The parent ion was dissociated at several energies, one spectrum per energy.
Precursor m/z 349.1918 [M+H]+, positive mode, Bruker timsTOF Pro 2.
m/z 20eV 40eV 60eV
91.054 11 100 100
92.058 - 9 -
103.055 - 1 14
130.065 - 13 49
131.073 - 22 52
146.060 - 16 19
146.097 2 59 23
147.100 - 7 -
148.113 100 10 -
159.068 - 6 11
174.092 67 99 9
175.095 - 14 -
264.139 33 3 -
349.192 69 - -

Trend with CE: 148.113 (C10H14N+) dominant early, 91.054 (C7H7+) dominant late.
1. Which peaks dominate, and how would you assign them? 174.092 C11H12NO+; 159.068 C10H9NO+; 148.113 C10H14N+; 146.097 C10H12N+; 146.060 C9H8NO+; 131.073 C9H9N+; 130.065 C9H8N+; 103.055 C8H7+
2. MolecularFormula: C22H24N2O2
3. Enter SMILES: CCOc1cccc2[nH]cc(CC(=O)N(Cc3ccccc3)C3CC3)c12
